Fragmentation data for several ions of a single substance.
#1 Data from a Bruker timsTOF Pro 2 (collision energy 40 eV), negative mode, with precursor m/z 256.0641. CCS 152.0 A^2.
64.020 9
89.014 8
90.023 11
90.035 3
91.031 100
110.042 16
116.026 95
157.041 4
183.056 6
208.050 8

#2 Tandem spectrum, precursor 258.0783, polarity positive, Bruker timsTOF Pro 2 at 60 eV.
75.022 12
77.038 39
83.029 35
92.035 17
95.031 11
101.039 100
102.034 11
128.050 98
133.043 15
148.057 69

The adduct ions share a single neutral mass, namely 257.0714 from 256.0641 as [M-H]-; 257.0710 from 258.0783 as [M+H]+.
{"formula": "C12H8FN5O", "fragments": "from the [M+H]+ precursor, 102.034 C7H4N+; 77.038 C6H5+; 75.022 C6H3+", "smiles": "O=C(Nc1ccccc1F)c1ccc2nnnn2c1"}
